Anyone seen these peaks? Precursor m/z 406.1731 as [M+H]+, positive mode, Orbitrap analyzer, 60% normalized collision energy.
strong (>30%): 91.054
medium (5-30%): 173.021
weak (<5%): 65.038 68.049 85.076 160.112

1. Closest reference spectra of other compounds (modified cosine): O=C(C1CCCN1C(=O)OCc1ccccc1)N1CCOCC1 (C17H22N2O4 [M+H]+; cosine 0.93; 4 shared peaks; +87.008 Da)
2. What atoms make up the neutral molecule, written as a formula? C21H22F3N3O2
3. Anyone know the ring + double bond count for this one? 11
4. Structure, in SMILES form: O=C(CNC(=O)c1cccc(C(F)(F)F)c1)NC1CCN(Cc2ccccc2)C1
